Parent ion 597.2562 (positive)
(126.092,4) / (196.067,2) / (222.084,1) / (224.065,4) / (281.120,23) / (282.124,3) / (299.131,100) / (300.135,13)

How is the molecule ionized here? [2M+H]+. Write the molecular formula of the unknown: C13H16F2N4O2. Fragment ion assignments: 299.131 C13H17F2N4O2+; 126.092 C7H12NO+. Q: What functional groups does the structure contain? amide, lactam, pyrimidine. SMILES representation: CN1CCC(CNC(=O)c2cc(C(F)F)ncn2)CC1=O. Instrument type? Bruker timsTOF Pro 2. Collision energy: 20/40/60 eV combined. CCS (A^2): 218.6.
